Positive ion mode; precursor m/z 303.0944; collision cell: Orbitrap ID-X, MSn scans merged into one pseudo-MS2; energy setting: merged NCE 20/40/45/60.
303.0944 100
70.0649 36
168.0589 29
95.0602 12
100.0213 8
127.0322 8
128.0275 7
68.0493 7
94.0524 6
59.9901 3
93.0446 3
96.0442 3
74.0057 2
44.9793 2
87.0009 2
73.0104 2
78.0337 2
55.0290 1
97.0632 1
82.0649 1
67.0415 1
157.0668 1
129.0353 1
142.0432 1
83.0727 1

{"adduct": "[M+H]+", "formula": "C11H18N4O2S2", "precursor_ion": "C11H19N4O2S2+", "fragments": "168.0589 C7H10N3S+; 128.0275 C4H6N3S+; 127.0322 C5H7N2S+; 100.0213 C4H6NS+; 95.0602 C5H7N2+; 70.0649 C4H8N+; 68.0493 C4H6N+; 59.9901 CH2NS+", "diagnostic_ions": "70.0649 = pyrrolinium (proline/pyrrolidine immonium)", "groups": "sulfonamide; pyrrolidine", "smiles": "Cc1nsc(N2CCC(N(C)S(=O)(=O)C3CC3)C2)n1"}
